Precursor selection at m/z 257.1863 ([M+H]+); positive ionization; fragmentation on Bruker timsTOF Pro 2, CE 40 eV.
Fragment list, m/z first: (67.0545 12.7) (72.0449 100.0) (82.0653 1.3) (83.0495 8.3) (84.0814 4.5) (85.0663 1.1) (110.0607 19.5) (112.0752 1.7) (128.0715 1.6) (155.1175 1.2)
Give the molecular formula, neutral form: C13H24N2O3. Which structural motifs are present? urea, piperidine. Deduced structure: CN(C)C(=O)N1CCC(OCC2CCOC2)CC1.
